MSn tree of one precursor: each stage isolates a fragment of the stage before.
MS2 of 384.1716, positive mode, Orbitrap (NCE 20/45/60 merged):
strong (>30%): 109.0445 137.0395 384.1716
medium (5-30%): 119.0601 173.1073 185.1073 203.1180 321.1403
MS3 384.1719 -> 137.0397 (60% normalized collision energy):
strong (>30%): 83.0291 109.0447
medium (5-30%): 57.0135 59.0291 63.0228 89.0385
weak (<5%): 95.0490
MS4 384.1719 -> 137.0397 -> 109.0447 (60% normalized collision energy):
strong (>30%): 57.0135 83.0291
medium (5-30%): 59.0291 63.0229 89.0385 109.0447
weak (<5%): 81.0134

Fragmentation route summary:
C21H23FN3O3+ -(C13H17N3O2)-> C8H6FO+ -(CO)-> C7H6F+
ADDUCT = [M+H]+
FORMULA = C21H22FN3O3
SMILES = N(C(=O)C1Cc2cc(F)ccc2O1)c1ccccc1N1CCC(C(N)=O)CC1
